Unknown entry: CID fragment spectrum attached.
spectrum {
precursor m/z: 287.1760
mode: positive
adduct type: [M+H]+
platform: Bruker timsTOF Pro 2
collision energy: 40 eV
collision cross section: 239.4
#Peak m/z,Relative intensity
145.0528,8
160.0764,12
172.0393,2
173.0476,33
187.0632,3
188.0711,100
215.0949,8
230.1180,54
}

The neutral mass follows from [M+H]+ as 287.1760 - 1.0073 = 286.1687 Da.
16 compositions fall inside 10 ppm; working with C17H22N2O2 (+2.1 ppm; RDBE 8).
So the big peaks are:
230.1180 C14H16NO2+, loss of C3H7N
215.0949 C13H13NO2+, loss of C4H10N
188.0711 C11H10NO2+, loss of C6H13N
160.0764 C10H10NO+, loss of C7H13NO
Fragments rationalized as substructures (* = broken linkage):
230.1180 *C(=O)c1c(C)n(CCC)c2ccc(OC)cc12
188.0711 *C(=O)c1c(C)n(*)c2ccc(OC)cc12
160.0764 *c1c(C)n(*)c2ccc(OC)cc12
Confirmed: c1cc(OC)cc2c(C(=O)NC3CC3)c(C)n(CCC)c12 (C17H22N2O2).
